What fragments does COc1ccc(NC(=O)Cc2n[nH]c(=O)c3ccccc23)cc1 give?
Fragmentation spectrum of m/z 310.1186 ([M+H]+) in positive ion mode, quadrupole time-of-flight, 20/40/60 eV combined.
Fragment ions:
tall, >30%:
103.054	159.056 [C9H7N2O+]	187.051 [C10H7N2O2+]	310.119 [C17H16N3O3+]
medium, 5-30%:
77.039 [C6H5+]	102.046	292.108 [C17H14N3O2+]
short, <5%:
124.076 [C7H10NO+]	130.042	132.052
